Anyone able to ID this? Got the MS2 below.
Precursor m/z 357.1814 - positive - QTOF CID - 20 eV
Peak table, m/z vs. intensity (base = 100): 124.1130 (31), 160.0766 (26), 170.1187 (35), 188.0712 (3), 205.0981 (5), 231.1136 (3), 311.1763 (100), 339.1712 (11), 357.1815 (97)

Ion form [M+H]+; neutral M computed as 357.1814 - 1.0073 = 356.1741.
Neutral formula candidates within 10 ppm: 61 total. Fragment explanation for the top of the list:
C13H24N8O2S -0.5 ppm, 100%
C20H24N2O4 +1.4 ppm, 100%
C14H25N6O3P +4.3 ppm, 100%
C13H21FN8O3 +5.8 ppm, 100%
Fragment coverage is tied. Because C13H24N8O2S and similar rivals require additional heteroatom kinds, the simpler C20H24N2O4 is chosen (+1.4 ppm; RDBE 10).
Fragments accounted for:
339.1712 C20H23N2O3+, loss of water (H2O)
311.1763 C19H23N2O2+, loss of formic acid (or H2O + CO) (CH2O2)
205.0981 C11H13N2O2+, loss of C9H12O2
188.0712 C11H10NO2+, loss of C9H15NO2
170.1187 C9H16NO2+, loss of C11H9NO2
160.0766 C10H10NO+, loss of C10H15NO3
124.1130 C8H14N+, loss of C12H11NO4
Assigned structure CN1C(=O)CC(C(=O)N2C(C(=O)O)CC3CCCCC32)c2ccccc21; molecular formula C20H24N2O4.
